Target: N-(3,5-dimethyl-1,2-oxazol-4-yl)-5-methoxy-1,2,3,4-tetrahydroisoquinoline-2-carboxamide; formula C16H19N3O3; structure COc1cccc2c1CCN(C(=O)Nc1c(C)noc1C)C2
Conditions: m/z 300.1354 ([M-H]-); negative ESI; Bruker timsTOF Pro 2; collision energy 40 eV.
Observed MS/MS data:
144.045|1.00 "C9H6NO-"
146.061|0.78 "C9H8NO-"
132.045|0.74 "C8H6NO-"
145.054|0.62 "C9H7NO-"
147.069|0.50 "C9H9NO-"
98.025|0.47
111.056|0.35 "C5H7N2O-"
138.043|0.29 "C6H6N2O2-"
200.061|0.28
185.037|0.22
160.077|0.21 "C10H10NO-"
110.048|0.19 "C5H6N2O-"
CCS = 178.3
